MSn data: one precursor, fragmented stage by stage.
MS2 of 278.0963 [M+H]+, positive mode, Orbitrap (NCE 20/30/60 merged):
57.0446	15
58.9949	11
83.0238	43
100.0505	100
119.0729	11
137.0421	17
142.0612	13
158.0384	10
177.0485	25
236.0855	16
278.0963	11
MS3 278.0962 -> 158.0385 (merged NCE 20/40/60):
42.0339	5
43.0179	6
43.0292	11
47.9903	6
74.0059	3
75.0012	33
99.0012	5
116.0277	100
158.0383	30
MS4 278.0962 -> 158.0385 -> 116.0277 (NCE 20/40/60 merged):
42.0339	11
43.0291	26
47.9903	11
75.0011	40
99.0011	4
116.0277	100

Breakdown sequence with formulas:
C13H16N3O2S+ -(C8H8O)-> C5H8N3OS+ -(C2H2O)-> C3H6N3S+
{"formula": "C13H15N3O2S", "class": "Benzene and substituted derivatives", "smiles": "CC(=O)NC1=NN(C(C)=O)C(C)(c2ccccc2)S1"}
